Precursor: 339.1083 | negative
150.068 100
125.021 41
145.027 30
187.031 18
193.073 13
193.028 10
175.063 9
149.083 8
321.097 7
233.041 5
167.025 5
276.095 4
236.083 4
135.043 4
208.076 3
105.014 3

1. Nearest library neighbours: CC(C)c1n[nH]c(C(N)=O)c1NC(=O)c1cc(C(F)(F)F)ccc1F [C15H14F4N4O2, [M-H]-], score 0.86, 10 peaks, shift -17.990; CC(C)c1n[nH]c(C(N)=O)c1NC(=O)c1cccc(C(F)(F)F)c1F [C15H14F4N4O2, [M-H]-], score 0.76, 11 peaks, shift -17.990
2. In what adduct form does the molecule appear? [M-H]-
3. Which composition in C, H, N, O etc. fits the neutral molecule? C15H15F3N4O2
4. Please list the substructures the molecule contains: amide, benzene ring, pyrazole, aryl fluoride
5. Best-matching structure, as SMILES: CC(C)c1n[nH]c(C(N)=O)c1NC(=O)c1cccc(C(F)F)c1F
6. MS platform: Bruker timsTOF Pro 2
7. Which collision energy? 40 eV
8. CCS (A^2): 175.5
